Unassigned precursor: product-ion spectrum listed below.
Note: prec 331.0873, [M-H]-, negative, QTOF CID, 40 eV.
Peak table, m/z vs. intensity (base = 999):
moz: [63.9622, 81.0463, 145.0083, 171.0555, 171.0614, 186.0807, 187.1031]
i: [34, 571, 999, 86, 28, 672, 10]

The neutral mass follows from [M-H]- as 331.0873 + 1.0073 = 332.0946 Da.
formula_candidates=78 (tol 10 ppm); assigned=C15H16N4O3S; error=+0.8 ppm; rdbe=10
Interpreting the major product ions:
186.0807 C11H10N2O-, loss of C4H5N2O2S
145.0083 C4H5N2O2S-, loss of C11H10N2O
81.0463 C4H5N2-, loss of C11H10N2O3S
63.9622 O2S-, loss of C15H15N4O
Pretty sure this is N-(2-ethyl-4-oxo-1,4-dihydroquinolin-6-yl)-1-methyl-1H-imidazole-4-sulfonamide, C15H16N4O3S, SMILES O=S(=O)(Nc1ccc2[nH]c(CC)cc(=O)c2c1)c1cn(C)cn1.
Similar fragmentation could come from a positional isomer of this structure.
